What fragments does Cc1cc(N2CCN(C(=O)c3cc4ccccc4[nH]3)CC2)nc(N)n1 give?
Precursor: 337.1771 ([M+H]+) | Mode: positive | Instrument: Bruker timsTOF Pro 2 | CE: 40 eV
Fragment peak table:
* 116.0500; 2 [C8H6N+]
* 144.0448; 17 [C9H6NO+]
* 151.0981; 30 [C7H11N4+]
* 177.1137; 3 [C9H13N4+]
* 194.1406; 100 [C9H16N5+]
